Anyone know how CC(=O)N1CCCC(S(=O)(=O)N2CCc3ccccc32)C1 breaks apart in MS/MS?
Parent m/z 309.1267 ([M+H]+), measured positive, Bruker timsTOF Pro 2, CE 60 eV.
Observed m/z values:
mz_array = [70.0653,77.0390,84.0809,86.0968,91.0540,93.0575,103.0541,117.0576,118.0655,120.0807,132.0808]
intensity_array = [0.030,0.040,0.461,0.044,0.142,0.020,0.049,0.040,1.000,0.310,0.050]
Ion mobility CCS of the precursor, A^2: 165.3
